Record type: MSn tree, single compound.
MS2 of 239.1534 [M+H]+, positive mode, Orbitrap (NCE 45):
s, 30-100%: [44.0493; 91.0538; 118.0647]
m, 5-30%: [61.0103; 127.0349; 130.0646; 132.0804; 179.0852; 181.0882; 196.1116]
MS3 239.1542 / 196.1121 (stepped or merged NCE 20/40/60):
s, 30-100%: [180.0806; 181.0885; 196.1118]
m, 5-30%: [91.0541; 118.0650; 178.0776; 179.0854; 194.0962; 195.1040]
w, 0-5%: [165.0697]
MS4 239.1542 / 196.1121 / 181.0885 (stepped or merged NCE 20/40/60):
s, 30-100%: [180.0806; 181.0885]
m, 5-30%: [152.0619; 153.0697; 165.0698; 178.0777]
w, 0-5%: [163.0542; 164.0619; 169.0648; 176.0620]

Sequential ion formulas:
C16H19N2+, minus C2H5N gives C14H14N+, minus CH3 gives C13H11N+
Deduce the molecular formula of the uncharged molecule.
C16H18N2
Which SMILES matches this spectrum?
C1C(c2ccccc2)c2cccc(N)c2CN1C
Name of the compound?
Nomifensine
